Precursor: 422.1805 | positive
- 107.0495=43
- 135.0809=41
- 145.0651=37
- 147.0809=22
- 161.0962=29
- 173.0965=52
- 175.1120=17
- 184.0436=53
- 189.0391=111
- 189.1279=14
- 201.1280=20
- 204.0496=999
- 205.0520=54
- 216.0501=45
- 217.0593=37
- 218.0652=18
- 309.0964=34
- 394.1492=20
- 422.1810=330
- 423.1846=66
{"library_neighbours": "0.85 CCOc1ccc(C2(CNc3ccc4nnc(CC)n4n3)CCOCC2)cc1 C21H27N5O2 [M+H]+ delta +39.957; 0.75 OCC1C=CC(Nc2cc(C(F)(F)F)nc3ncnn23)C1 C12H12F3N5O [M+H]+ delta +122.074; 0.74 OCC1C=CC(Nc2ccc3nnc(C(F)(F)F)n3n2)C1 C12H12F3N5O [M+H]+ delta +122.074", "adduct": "[M+H]+", "formula": "C20H22F3N5O2", "name": "N-{[4-(4-ethoxyphenyl)oxan-4-yl]methyl}-3-(trifluoromethyl)-[1,2,4]triazolo[4,3-b]pyridazin-6-amine", "smiles": "CCOc1ccc(C2(CNc3ccc4nnc(C(F)(F)F)n4n3)CCOCC2)cc1", "instrument": "Bruker timsTOF Pro 2", "collision_energy": "40 eV", "ccs": "197.7"}
